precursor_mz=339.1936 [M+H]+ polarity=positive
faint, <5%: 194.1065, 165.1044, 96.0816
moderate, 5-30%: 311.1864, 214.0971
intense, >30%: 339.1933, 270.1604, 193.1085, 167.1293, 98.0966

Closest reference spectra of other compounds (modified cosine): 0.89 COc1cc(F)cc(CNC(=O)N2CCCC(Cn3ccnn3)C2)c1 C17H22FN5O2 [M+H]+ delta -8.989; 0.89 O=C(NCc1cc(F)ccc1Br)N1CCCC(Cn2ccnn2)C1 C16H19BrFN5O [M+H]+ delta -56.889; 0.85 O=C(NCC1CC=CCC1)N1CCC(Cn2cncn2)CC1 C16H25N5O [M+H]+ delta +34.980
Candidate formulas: C17H26F4O2 (-1.7 ppm), C18H22N6O (+2.4 ppm), C20H28F2S (-4.9 ppm), C17H26N2O5 (+6.4 ppm), C16H32Cl2N2O (-8.4 ppm); 35 CHNOPSFCl formulas within 10 ppm
Molecular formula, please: C18H22N6O
Major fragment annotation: 270.1604 C16H20N3O+, 214.0971 C12H12N3O+, 193.1085 C9H13N4O+, 167.1293 C8H15N4+, 98.0966 C6H12N+, 96.0816 C6H10N+
Elucidated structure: N#Cc1cccc(CCNC(=O)N2CCCC(Cn3ccnn3)C2)c1
Which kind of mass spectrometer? Bruker timsTOF Pro 2
Which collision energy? 20 eV
CCS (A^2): 174.7
